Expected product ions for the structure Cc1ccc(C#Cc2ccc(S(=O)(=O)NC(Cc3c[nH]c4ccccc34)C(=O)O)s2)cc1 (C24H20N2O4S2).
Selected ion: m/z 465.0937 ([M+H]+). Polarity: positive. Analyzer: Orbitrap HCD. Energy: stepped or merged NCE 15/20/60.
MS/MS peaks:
high at m/z 188.071 [C11H10NO2+] / 159.092 [C10H11N2+] / 130.065 [C9H8N+] / 146.060 / 153.070 / 158.084 [C10H10N2+] / 132.081 [C9H10N+].
mid at m/z 157.076 [C10H9N2+] / 203.082 [C11H11N2O2+] / 118.065 [C8H8N+] / 197.042 [C13H9S+] / 213.037 / 144.081 [C10H10N+] / 419.089 [C23H19N2O2S2+] / 185.042 [C12H9S+] / 142.065 [C10H8N+].
